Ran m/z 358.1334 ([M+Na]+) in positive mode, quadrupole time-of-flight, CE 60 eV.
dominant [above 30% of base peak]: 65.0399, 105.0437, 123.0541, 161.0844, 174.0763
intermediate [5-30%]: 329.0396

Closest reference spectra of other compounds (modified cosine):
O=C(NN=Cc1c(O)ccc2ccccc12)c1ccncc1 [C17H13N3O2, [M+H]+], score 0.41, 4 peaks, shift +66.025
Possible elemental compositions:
C17H19F2N3O2 (-1.1 ppm), C19H23ClFNO (-3.1 ppm), C9H24ClF2N7S (-8.6 ppm); 46 CHNOPSFCl formulas within 10 ppm
Composition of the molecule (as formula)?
C17H19F2N3O2
Which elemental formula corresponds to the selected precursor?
C17H19F2N3NaO2+
Which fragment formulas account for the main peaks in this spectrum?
174.0763 C8H11N2NaO+, 123.0541 C6H7N2O+, 105.0437 C6H5N2+
Proposed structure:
CC(C)n1cc(C(=O)N2CCOC(c3ccc(F)c(F)c3)C2)cn1
